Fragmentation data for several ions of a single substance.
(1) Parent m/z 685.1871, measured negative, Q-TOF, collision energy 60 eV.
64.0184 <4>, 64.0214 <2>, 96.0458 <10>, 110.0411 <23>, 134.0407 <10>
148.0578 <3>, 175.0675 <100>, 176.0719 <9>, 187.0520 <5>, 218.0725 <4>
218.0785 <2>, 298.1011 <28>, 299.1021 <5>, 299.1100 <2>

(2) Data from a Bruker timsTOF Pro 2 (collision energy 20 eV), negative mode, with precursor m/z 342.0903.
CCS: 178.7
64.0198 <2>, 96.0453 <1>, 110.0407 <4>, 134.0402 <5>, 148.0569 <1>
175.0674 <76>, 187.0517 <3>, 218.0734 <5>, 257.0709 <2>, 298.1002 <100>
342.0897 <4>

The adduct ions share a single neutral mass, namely 343.0972 from 685.1871 as [2M-H]-, 343.0976 from 342.0903 as [M-H]-.
1. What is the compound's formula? C17H14FN3O4
2. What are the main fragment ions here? from the [2M-H]- precursor, 175.0675 C10H8FN2-, 96.0458 C5H6NO-, 64.0184 C4H2N-
3. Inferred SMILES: Cc1c(C(=O)NCc2ccc(C(=O)O)o2)cnn1-c1ccc(F)cc1
